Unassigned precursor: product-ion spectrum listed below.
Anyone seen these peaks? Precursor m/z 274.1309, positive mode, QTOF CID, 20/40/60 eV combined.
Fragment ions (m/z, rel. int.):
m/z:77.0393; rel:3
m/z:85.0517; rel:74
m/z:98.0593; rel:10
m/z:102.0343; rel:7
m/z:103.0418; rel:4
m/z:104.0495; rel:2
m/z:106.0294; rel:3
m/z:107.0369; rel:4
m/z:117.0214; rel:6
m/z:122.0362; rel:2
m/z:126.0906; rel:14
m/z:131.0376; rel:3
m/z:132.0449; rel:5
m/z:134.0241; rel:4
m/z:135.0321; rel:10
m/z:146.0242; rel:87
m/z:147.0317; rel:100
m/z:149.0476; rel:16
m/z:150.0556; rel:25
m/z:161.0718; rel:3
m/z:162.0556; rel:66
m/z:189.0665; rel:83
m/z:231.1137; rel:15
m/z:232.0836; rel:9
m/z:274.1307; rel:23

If [M+H]+ is correct, the neutral compound is 274.1309 - 1.0073 = 273.1236 Da.
Against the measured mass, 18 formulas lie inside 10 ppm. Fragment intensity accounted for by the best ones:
C10H16FN5O3 -0.3 ppm, 39%
C11H20N3O3P -2.2 ppm, 35%
C13H15N5O2 +3.8 ppm, 86%
C8H16ClN9 +7.0 ppm, 33%
C13H15N5O2 accounts for the largest share of fragment intensity and is selected (+3.8 ppm, RDBE 9).
Candidate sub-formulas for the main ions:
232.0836 C10H10N5O2+, loss of propene (C3H6)
162.0556 C9H8NO2+, loss of C4H8N4
150.0556 C8H8NO2+, loss of C5H8N4
146.0242 C8H4NO2+, loss of C5H12N4
85.0517 C2H5N4+, loss of C11H11NO2
Fragment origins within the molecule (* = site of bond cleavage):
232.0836 *n1nnnc1COc1ccc(C#N)cc1OC
162.0556 *COc1ccc(C#N)cc1OC
150.0556 *Oc1ccc(C#N)cc1OC
146.0242 *Oc1ccc(C#N)cc1OC
So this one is 3-methoxy-4-[(1-propyl-1H-1,2,3,4-tetrazol-5-yl)methoxy]benzonitrile, C13H15N5O2, with SMILES CCCn1nnnc1COc1ccc(C#N)cc1OC.
